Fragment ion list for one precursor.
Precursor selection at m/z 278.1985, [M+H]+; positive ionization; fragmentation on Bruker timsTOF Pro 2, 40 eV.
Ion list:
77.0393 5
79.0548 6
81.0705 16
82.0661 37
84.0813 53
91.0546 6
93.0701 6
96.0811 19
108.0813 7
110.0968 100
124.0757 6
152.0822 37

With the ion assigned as [M+H]+, the free molecule has mass 278.1985 - 1.0073 = 277.1912.
7 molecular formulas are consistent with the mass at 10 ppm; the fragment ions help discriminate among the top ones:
C11H24FN5O2 -0.6 ppm, 63%
C12H28N3O2P -2.5 ppm, 67%
C14H23N5O +3.5 ppm, 86%
C11H27N5OS -8.7 ppm, 63%
Formula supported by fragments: C14H23N5O, +3.5 ppm, RDBE 6.
Peak-by-peak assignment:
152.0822 C7H10N3O+, loss of C7H14N2
110.0968 C7H12N+, loss of C7H12N4O
108.0813 C7H10N+, loss of C7H14N4O
96.0811 C6H10N+, loss of C8H14N4O
84.0813 C5H10N+, loss of C9H14N4O
82.0661 C5H8N+, loss of C9H16N4O
81.0705 C6H9+, loss of C8H15N5O
Fragment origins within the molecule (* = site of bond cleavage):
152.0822 *C(=O)c1nnn(CC)c1CC
110.0968 *C1CCNC12CCC2
108.0813 *C1CCNC12CCC2
96.0811 *CCNC1(*)CCC1
Answer: C14H23N5O, N1CCC(NC(=O)c2nnn(CC)c2CC)C12CCC2
